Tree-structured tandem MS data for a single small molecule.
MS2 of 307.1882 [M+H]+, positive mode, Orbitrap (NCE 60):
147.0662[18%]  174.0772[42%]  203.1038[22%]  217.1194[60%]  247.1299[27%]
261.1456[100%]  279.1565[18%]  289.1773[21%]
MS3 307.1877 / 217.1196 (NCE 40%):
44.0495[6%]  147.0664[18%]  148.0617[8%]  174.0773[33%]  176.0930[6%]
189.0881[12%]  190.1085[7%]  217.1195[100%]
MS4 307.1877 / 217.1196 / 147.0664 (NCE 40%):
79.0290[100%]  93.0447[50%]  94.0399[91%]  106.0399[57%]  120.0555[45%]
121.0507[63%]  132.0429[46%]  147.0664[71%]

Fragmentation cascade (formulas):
C14H23N6O2+, minus C4H10O2 gives C10H13N6+
What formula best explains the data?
C14H22N6O2
Propose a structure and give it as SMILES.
CCN(CCO)c1nc(N2CCOCC2)c2cnn(C)c2n1
